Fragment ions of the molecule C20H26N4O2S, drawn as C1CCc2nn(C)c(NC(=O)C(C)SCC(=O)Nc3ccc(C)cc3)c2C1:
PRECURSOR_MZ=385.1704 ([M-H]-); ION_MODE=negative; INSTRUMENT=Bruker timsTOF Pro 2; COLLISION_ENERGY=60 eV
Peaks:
+++ (30-100%):
150.1034	135.0799	106.0658
++ (5-30%):
236.0869	72.9749	202.0982	179.0402	144.0451	180.0483	176.0820	148.0875
+ (0-5%):
200.0714
